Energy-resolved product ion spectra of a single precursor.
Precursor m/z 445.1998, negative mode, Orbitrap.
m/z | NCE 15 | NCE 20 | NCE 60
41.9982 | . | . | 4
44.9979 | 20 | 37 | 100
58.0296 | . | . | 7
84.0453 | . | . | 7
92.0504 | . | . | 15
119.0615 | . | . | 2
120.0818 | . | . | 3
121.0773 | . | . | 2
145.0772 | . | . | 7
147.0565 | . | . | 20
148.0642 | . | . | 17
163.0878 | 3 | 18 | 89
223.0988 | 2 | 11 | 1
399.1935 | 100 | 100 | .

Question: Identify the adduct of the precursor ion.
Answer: [M+HCOO]-
Question: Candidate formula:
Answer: C23H24N6O
Question: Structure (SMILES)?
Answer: Cc1ccc(-c2nc3cnccn3c2NCCC(=O)NC(C)c2ccccn2)cc1
